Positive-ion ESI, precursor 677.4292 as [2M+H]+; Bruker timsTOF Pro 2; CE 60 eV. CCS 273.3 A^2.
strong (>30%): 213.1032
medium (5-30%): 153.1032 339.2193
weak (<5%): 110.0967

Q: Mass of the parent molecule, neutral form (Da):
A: 338.2107
Q: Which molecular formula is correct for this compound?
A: C20H26N4O
Q: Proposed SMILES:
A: Cc1cc(C(=O)N2CCC3(CN(C)C3)C2)c(C)n1Cc1ccncc1
